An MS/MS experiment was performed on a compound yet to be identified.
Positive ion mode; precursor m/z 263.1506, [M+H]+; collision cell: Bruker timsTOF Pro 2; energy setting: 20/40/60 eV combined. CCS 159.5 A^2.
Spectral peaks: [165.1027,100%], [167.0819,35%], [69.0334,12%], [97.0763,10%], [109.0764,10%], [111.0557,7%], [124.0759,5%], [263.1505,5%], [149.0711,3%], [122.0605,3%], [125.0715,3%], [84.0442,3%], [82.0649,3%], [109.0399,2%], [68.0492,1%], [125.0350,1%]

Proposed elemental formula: C13H18N4O2
Detected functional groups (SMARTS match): amide, pyrazole
Tentative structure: O=C(Nc1cc(C)on1)C(C)Cn1nc(C)cc1C
